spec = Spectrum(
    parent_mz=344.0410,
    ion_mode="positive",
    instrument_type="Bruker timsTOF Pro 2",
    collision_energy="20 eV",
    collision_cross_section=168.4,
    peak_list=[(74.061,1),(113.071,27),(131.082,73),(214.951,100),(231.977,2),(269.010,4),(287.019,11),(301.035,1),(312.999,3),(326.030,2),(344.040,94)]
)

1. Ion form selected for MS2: [M+H]+
2. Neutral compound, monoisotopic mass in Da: 343.0332
3. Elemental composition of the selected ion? C13H16BrFN3O2+
4. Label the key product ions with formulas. 287.019 C11H13BrFN2O+, 214.951 C8H5BrFO+, 113.071 C5H9N2O+
5. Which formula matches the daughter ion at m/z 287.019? C11H13BrFN2O+
6. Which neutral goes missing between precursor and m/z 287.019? C2H3NO
7. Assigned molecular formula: C13H15BrFN3O2
8. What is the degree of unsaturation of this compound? 7
9. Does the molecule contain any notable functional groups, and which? amide; urea; benzene ring; aryl fluoride; aryl bromide
10. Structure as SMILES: N1(C(=O)c2cc(F)cc(Br)c2C)CC(NC(=O)NC)C1
